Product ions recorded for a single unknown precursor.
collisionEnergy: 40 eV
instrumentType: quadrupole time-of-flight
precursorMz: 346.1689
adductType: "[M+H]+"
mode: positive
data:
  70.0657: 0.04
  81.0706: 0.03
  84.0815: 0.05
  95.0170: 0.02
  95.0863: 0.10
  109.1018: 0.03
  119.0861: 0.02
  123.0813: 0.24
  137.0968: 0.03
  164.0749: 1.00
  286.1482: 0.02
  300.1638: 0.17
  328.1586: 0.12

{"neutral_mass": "345.1610", "precursor_ion": "C16H28NO5S+", "fragments": "300.1638 C15H26NO3S+; 164.0749 C6H14NO2S+; 123.0813 C8H11O+", "neutral_losses": "CH2O2 (formic acid (or H2O + CO)) to 300.1638", "diagnostic_ions": "70.0657 = pyrrolinium (proline/pyrrolidine immonium)", "formula": "C16H27NO5S", "rdbe": "4", "groups": "carboxylic acid, amide, sulfone, pyrrolidine", "smiles": "N1(C(=O)CC2(CC(=O)O)CCCCC2)CCCC1CS(C)(=O)=O", "name": "2-(1-{2-[(2R)-2-(methanesulfonylmethyl)pyrrolidin-1-yl]-2-oxoethyl}cyclohexyl)acetic acid"}
